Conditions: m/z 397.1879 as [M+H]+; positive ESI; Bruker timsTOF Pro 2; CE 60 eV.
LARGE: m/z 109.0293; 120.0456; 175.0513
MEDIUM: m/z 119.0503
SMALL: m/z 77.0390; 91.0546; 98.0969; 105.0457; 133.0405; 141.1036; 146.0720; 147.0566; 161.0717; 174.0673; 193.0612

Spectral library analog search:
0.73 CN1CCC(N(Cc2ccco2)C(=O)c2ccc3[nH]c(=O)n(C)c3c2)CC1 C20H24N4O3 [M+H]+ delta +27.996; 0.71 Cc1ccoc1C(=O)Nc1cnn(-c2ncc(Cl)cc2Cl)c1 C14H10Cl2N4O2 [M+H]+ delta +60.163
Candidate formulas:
C14H30ClN6O3P (+0.2 ppm), C21H24N4O4 (+2.2 ppm), C21H24F4N2O (-4.7 ppm), C19H31F3OS2 (+9.5 ppm); 100 CHNOPSFCl formulas within 10 ppm
What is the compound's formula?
C21H24N4O4
Molecular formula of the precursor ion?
C21H25N4O4+
Fragment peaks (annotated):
175.0513 C9H7N2O2+, 174.0673 C9H8N3O+, 133.0405 C7H5N2O+, 120.0456 C7H6NO+, 109.0293 C6H5O2+
Canonical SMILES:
Cc1ccc(C(=O)N2CCC(C)(CNC(=O)c3cc(-c4ccc(C)o4)n[nH]3)C2)o1
